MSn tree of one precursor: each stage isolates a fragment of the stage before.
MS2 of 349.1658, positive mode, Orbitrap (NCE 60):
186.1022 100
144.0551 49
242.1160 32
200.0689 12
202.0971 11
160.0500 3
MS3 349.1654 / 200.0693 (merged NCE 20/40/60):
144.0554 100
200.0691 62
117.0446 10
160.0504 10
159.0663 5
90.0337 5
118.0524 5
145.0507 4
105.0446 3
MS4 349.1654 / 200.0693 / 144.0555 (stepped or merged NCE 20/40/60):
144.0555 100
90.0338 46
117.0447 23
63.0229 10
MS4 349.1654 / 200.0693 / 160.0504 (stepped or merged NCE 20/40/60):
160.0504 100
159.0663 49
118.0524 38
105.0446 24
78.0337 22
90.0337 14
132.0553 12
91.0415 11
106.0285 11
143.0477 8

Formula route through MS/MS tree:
C20H21N4O2+, minus C10H13O gives C10H8N4O+, minus C2H2N gives C8H6N3O+
Q: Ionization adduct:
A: [M+H]+
Q: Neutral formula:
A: C20H20N4O2
Q: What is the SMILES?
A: CCCn1cnc2cc(-c3noc(COc4cccc(C)c4)n3)ccc21
Q: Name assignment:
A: 5-{5-[(3-METHYLPHENOXY)METHYL]-1,2,4-OXADIAZOL-3-YL}-1-PROPYL-1H-1,3-BENZODIAZOLE
